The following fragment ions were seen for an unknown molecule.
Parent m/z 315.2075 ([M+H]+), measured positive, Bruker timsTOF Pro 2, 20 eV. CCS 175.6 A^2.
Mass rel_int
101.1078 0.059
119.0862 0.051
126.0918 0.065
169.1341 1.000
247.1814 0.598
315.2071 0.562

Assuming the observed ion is [M+H]+, M is 315.2075 - 1.0073 = 314.2002 Da.
The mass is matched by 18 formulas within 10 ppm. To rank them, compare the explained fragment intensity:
C19H26N2O2 +2.5 ppm, 100%
C12H23FN8O +7.4 ppm, 100%
C16H27FN2O3 -1.1 ppm, 66%
C16H30N2O2S -8.2 ppm, 66%
C14H27ClN6 +5.3 ppm, 40%
Result: C19H26N2O2 (+2.5 ppm, RDBE 8). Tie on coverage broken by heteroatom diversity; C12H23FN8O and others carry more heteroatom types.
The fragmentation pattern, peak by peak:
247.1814 C15H23N2O+, loss of C4H4O
169.1341 C9H17N2O+, loss of C10H10O
126.0918 C7H12NO+, loss of C12H15NO
119.0862 C9H11+, loss of C10H16N2O2
101.1078 C5H13N2+, loss of C14H14O2
Fragmentation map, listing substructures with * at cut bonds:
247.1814 *N1CCCN(C(=O)Cc2ccc(CC)cc2)CC1
169.1341 *N1CCCN(C(=O)C2CC2)CC1
119.0862 *Cc1ccc(CC)cc1
101.1078 *N1CCCN(*)CC1
Match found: C19H26N2O2 / CCc1ccc(CC(=O)N2CCCN(C(=O)C3CC3)CC2)cc1
